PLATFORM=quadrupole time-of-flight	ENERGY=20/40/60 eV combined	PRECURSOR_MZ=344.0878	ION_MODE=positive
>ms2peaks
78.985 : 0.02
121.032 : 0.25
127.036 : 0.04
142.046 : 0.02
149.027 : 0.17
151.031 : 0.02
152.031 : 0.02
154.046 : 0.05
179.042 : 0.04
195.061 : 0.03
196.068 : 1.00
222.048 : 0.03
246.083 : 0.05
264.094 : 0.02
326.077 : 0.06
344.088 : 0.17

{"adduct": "[M+H]+", "neutral_mass": "343.0802", "formula": "C14H15F2N3O3S", "smiles": "CS(=O)(=O)CCCC(=O)Nc1cc(-c2cccc(F)c2F)n[nH]1", "name": "N-[3-(2,3-difluorophenyl)-1H-pyrazol-5-yl]-4-methanesulfonylbutanamide"}
